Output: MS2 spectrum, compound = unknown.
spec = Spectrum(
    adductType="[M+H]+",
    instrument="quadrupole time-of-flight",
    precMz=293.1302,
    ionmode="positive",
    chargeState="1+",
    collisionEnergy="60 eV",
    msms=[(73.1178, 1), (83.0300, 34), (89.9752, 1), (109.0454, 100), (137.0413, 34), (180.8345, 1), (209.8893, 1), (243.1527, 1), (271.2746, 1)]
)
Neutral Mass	292.1223
Precursor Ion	C15H18FN2O3+
Fragments	137.0413 C8H6FO+; 109.0454 C7H6F+
Diagnostic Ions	109.0454 = fluorobenzyl
Formula	C15H17FN2O3
Rdbe	8
Groups	amide; imide; benzene ring; aryl fluoride
Smiles	Cc1cc(F)ccc1C(=O)NCCCN1C(=O)CCC1=O
Name	N-[3-(2,5-dioxopyrrolidin-1-yl)propyl]-4-fluoro-2-methylbenzamide
